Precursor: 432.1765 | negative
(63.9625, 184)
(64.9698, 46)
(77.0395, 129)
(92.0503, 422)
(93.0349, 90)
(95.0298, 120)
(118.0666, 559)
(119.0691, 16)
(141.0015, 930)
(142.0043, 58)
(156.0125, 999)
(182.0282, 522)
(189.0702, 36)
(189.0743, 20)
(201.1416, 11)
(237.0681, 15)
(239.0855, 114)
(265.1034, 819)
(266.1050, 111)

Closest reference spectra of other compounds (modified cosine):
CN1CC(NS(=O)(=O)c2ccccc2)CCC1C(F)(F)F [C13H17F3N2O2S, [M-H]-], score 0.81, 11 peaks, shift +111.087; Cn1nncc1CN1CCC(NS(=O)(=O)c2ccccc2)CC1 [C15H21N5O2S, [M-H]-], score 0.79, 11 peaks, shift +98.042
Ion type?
[M-H]-
Proposed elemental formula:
C22H28FN3O3S
Double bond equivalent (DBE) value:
10
Structure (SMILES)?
CC(C(=O)N(C)Cc1cccc(F)c1)N1CCC(NS(=O)(=O)c2ccccc2)CC1
Instrument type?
Bruker timsTOF Pro 2
CE:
60 eV
Collision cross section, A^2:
206.7
